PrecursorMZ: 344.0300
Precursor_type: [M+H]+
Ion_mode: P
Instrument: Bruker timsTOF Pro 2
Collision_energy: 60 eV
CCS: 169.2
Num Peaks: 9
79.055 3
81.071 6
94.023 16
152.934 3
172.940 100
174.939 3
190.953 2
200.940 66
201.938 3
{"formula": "C14H15BrFNO3", "fragments": "172.940 C6H3BrF+, 152.934 C6H2Br+, 94.023 C6H3F+, 81.071 C6H9+", "smiles": "O=C(NC1CCC(C(=O)O)CC1)c1ccc(F)c(Br)c1"}
